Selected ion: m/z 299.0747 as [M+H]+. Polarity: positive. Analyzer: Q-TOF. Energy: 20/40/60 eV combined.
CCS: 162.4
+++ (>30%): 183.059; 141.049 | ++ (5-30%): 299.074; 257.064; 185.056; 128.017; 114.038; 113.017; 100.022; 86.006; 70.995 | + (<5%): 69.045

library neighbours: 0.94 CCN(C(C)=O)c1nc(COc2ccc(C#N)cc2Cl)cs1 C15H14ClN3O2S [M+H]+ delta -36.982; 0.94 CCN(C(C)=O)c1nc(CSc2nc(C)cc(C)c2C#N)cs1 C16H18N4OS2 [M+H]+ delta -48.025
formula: C10H14N6OS2
smiles: CCN(C(C)=O)c1nc(CSc2nnc(N)[nH]2)cs1
